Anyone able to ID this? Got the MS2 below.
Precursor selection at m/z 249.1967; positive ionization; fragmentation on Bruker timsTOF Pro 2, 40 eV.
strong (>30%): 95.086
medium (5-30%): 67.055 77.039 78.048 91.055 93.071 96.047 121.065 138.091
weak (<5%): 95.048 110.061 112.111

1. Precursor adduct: [M+H]+
2. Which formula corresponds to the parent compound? C15H24N2O
3. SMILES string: NC1CC2CC(C(=O)NC3CCC=CCC3)CC12
